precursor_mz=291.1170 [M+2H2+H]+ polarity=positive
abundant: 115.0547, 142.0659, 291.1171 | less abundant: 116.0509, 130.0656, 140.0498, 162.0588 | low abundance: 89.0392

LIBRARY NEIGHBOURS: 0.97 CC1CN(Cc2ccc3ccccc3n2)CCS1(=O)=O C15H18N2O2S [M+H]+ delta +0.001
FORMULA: C12H15FN2O3S
SMILES: Cc1nc(CC(=O)N2CCC(C(F)C(=O)O)C2)cs1
INSTRUMENT: Bruker timsTOF Pro 2
COLLISION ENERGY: stepped 20/40/60 eV
CCS: 163.3
